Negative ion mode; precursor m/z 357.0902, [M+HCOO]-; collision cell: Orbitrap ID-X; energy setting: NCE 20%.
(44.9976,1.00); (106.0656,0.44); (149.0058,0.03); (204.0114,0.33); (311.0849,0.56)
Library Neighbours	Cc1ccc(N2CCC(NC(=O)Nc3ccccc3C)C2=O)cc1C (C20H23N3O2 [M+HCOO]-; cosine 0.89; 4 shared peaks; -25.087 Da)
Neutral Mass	312.0932
Candidate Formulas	C11H19Cl2FN4O (0.0 ppm), C14H18Cl2N4 (+3.7 ppm), C17H16N2O2S (-4.0 ppm); 30 CHNOPSFCl formulas within 5 ppm
Formula	C17H16N2O2S
Fragments	311.0849 C17H15N2O2S-, 204.0114 C10H6NO2S-, 149.0058 C8H5OS-, 106.0656 C7H8N-
Neutral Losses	CH2O2 (formic acid from the adduct) to 311.0849
Smiles	Cc1ccccc1NC(=O)NCc1cc(-c2ccoc2)cs1
